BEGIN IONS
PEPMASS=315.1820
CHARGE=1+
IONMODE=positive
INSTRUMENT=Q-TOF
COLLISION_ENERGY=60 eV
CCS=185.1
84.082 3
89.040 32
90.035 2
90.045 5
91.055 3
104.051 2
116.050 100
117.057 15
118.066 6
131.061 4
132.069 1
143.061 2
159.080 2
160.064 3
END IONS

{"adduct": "[M+H]+", "formula": "C17H22N4O2", "smiles": "CC(=O)NCc1nc(-c2cccc(CN3CCCCC3)c2)no1"}
